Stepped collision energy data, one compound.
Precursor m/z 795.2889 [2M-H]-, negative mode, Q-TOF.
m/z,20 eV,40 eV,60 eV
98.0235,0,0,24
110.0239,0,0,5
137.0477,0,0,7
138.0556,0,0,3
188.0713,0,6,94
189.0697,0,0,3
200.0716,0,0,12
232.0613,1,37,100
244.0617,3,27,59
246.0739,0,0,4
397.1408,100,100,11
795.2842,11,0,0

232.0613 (C12H10NO4-) becomes the base peak at high energy, while 397.1408 (C21H21N2O6-) holds that role at low energy.
Which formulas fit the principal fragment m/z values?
397.1408 C21H21N2O6-, 244.0617 C13H10NO4-, 232.0613 C12H10NO4-, 200.0716 C12H10NO2-, 188.0713 C11H10NO2-, 98.0235 C4H4NO2-
MolecularFormula:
C21H22N2O6
Proposed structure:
COc1ccc(N2CC(C(=O)NCc3cccc(C(=O)O)c3)CC2=O)cc1OC
